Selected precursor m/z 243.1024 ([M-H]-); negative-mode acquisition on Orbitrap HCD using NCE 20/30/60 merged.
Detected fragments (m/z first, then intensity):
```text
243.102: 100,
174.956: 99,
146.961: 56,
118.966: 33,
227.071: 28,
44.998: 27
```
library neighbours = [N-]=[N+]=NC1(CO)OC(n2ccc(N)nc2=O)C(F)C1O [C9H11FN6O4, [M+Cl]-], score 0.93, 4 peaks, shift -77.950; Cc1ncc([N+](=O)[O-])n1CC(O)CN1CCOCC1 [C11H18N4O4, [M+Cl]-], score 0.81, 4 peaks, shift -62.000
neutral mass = 244.1099
formula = C15H16O3
class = Phenylpropanoids and polyketides / Stilbenes
np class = Shikimates and Phenylpropanoids; Stilbenoids; Monomeric stilbenes
groups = phenol; methoxy; benzene ring
smiles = c1c(O)cccc1CCc1cc(O)cc(OC)c1
name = batatasin III
reported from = Dendrobium amoenum, Bulbophyllum guttulatum and 59 more
